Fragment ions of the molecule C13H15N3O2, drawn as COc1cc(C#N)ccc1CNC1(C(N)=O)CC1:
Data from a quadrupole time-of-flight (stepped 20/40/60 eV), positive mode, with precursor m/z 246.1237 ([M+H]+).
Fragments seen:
strong (>30%): 146.0606 116.0499 89.0390
medium (5-30%): 201.1025
weak (<5%): 118.0660 169.0759 90.0344 91.0546 185.0704 144.0551 199.0860
